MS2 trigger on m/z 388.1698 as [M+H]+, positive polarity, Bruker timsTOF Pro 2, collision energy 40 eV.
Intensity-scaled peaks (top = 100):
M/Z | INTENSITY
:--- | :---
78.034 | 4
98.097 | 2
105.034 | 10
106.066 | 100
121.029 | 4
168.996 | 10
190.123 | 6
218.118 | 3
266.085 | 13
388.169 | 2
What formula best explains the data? C20H25N3O3S. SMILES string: O=C(NCCc1ccccn1)c1cccc(S(=O)(=O)N2CCCCCC2)c1.
